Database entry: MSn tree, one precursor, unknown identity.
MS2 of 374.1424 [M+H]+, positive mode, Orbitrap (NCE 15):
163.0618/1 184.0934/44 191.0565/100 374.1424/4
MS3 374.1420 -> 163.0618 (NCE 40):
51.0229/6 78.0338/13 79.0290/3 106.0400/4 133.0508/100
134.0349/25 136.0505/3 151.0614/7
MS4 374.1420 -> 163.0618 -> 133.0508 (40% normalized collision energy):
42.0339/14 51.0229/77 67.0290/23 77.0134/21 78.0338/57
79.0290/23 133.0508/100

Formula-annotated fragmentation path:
C18H18F2N5O2+ -(C11H11F2NO)-> C7H7N4O+ -(CH2O)-> C6H5N4+
formula: C18H17F2N5O2
smiles: Cn1ncc2c(=O)n(CC(=O)N3CCC(c4c(F)cccc4F)C3)cnc21
